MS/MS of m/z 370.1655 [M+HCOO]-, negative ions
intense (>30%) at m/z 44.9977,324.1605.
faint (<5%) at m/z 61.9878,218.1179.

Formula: C20H23NO3
Precursor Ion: C21H24NO5-
Fragments: 324.1605 C20H22NO3-
Neutral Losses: CH2O2 (formic acid from the adduct) to 324.1605
Smiles: O=C(Cc1ccc(O)cc1)N1CCCC1CC(O)c1ccccc1
Instrument: Orbitrap ID-X
Collision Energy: 20% (normalized)
